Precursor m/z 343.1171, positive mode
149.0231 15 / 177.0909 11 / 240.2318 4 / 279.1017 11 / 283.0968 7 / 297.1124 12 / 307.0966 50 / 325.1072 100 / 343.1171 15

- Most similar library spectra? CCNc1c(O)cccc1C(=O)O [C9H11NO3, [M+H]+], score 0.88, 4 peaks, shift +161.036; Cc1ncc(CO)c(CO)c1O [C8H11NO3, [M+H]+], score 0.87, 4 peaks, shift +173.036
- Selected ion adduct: [M+H-H2O]+
- Determine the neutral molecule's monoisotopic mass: 360.1209
- What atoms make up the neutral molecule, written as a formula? C19H20O7
- What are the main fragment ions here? 325.1072 C19H17O5+, 307.0966 C19H15O4+, 297.1124 C18H17O4+, 279.1017 C18H15O3+, 149.0231 C8H5O3+
- Assign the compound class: Benzenoids > Tetralins
- Structure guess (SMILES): c1(O)cccc2c1C(O)C13OC1(C2=O)C1C(=O)CC(C)CC1(O)CC3O
- MS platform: Orbitrap ID-X
- Energy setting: 15% (normalized)
